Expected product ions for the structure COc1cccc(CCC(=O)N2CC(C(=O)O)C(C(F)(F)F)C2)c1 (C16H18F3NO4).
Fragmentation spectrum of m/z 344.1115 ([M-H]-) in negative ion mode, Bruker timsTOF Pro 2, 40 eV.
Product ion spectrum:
Peak	m/z (Th)	relative abundance	label
1	103.0551	9	C8H7-
2	107.0500	29	C7H7O-
3	109.0268	7	C4H4F3-
4	114.0361	4
5	130.0658	31	C9H8N-
6	133.0659	5	C9H9O-
7	142.0307	8	C6H5FNO2-
8	160.0770	100	C10H10NO-
9	161.0600	4	C10H9O2-
10	162.0370	8	C6H6F2NO2-
11	178.0880	15
12	182.0435	18	C6H7F3NO2-
13	190.0874	22	C11H12NO2-
14	224.0707	4	C14H10NO2-
15	225.0806	7
16	240.1030	21	C15H14NO2-
CCS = 171.1
